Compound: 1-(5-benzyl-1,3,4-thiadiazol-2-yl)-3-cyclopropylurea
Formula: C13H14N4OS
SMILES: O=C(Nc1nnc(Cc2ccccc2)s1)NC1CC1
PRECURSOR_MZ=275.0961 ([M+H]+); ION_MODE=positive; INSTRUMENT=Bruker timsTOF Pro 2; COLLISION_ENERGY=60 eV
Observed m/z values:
dominant, > 30 % at m/z 91.0551.
intermediate, 5–30 % at m/z 114.0130; 85.9698; 75.0018.
minor, ≤ 5 % at m/z 117.0581; 106.0651.
Ion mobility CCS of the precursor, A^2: 162.2
